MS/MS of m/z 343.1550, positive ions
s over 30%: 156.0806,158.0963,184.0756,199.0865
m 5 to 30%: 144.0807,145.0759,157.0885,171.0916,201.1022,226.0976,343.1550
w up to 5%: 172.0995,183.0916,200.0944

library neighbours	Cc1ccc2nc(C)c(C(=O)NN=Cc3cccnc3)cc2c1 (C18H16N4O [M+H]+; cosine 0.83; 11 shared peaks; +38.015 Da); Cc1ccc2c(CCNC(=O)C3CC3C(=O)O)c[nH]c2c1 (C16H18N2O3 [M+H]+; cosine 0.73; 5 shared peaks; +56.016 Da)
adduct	[M+H]+
formula	C21H18N4O
fragments	201.1022 C12H13N2O+; 199.0865 C12H11N2O+; 184.0756 C12H10NO+; 158.0963 C11H12N+; 156.0806 C11H10N+
smiles	Cc1ccc2nc(C)c(C(=O)NN=Cc3c[nH]c4ccccc34)cc2c1
instrument	Orbitrap ID-X
collision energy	NCE 45
